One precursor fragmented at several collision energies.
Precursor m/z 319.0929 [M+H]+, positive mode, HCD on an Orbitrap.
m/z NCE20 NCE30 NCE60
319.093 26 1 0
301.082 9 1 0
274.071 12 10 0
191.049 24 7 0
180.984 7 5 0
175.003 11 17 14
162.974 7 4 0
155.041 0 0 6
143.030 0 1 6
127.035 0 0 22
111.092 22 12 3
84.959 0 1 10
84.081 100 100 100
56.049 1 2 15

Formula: C13H16F2N2O3S
Smiles: Cc1cc(F)c(S(=O)(=O)NC2CCCCNC2=O)cc1F
